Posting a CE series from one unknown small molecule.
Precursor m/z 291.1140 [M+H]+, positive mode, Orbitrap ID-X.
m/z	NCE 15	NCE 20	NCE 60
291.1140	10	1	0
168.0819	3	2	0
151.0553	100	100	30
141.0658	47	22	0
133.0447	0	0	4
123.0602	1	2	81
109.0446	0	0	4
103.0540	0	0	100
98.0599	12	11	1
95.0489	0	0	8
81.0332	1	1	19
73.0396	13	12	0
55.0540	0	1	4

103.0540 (C8H7+) becomes the base peak at high energy, while 151.0553 (C9H8FO+) holds that role at low energy.
Annotate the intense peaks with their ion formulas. 151.0553 C9H8FO+; 141.0658 C6H9N2O2+; 123.0602 C8H8F+; 103.0540 C8H7+; 98.0599 C5H8NO+; 81.0332 C5H5O+; 73.0396 C2H5N2O+. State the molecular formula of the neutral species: C15H15FN2O3. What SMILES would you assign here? c1cc(F)cc2c1OCCC2NC(=O)NCc1ccoc1.
